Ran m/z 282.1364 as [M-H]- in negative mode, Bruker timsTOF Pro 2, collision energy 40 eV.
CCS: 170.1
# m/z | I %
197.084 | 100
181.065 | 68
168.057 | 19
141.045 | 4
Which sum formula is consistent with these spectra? C15H17N5O. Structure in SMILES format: CC(C)NC(=O)NCc1nc(-c2cccc(C#N)c2)c[nH]1.
